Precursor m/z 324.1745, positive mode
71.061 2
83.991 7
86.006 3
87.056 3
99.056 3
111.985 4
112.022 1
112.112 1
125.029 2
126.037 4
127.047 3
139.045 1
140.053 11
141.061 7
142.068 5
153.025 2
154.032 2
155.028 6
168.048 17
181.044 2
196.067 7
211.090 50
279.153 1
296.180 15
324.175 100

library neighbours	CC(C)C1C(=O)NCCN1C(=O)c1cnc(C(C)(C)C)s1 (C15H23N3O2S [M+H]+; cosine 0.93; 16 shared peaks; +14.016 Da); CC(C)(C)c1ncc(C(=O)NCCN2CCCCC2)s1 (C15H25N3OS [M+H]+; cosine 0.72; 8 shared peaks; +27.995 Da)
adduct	[M+H]+
neutral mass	323.1667
candidate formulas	C16H25N3O2S (+1.5 ppm), C13H26FN3O3S (-2.1 ppm), C9H22FN9OS (+6.2 ppm), C17H26NO3P (+6.8 ppm), C13H29N3O2S2 (-9.0 ppm); 28 CHNOPSFCl formulas within 10 ppm
formula	C16H25N3O2S
fragments	296.180 C15H26N3OS+; 211.090 C10H15N2OS+; 196.067 C9H12N2OS+; 168.048 C8H10NOS+; 155.028 C6H7N2OS+; 141.061 C7H11NS+; 140.053 C7H10NS+; 83.991 C3H2NS+
neutral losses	CO (carbon monoxide) to 296.180
rdbe	6
groups	amide, lactam, piperazine, thiazole
smiles	CC(C)CC1C(=O)NCCN1C(=O)c1cnc(C(C)(C)C)s1
instrument	Bruker timsTOF Pro 2
collision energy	stepped 20/40/60 eV
ccs	182.0
